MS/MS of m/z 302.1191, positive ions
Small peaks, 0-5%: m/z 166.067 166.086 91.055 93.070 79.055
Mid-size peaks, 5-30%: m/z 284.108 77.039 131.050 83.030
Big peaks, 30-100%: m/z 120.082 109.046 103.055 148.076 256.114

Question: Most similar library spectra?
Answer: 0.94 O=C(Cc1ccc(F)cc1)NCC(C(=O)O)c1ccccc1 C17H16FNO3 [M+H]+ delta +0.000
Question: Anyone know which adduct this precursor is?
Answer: [M+H]+
Question: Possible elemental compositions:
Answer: C17H16FNO3 (+1.3 ppm), C12H17ClFN5O (+4.2 ppm), C7H17F2N7O2S (-4.7 ppm), C10H13F2N7O2 (+6.5 ppm), C12H19N3O4S (+7.3 ppm); 40 CHNOPSFCl formulas within 10 ppm
Question: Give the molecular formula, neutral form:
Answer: C17H16FNO3
Question: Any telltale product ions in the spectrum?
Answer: 109.046 = fluorobenzyl, 91.055 = benzyl/tropylium, 77.039 = phenyl
Question: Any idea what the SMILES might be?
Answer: O=C(Cc1ccccc1F)NCC(C(=O)O)c1ccccc1
Question: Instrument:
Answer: Bruker timsTOF Pro 2
Question: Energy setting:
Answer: stepped 20/40/60 eV
Question: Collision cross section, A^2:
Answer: 163.0
